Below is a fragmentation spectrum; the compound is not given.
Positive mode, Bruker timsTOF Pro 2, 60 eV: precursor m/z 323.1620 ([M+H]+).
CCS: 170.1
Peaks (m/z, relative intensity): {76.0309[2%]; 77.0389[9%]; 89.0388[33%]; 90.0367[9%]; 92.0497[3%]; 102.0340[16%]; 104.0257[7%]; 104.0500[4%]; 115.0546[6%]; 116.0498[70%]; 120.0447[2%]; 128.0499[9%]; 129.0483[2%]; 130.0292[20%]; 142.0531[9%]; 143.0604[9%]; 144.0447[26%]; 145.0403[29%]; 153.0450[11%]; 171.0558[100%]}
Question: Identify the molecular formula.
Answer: C17H18N6O
Question: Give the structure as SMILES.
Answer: CCc1nnc2n1CCN(C(=O)c1ccccc1-n1cccn1)C2
